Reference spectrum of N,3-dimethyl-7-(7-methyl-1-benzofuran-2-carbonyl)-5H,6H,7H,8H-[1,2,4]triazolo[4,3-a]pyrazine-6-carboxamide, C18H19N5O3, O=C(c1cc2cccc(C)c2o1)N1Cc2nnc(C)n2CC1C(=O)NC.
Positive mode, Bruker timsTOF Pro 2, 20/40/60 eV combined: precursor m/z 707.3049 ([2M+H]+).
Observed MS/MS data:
mz,intensity,formula
96.0569,30,C4H6N3+
159.0447,98,C10H7O2+
228.0643,21,C13H10NO3+
259.1076,31,C14H15N2O3+
295.1189,62,C16H15N4O2+
323.1140,108,C17H15N4O3+
354.1561,999,C18H20N5O3+
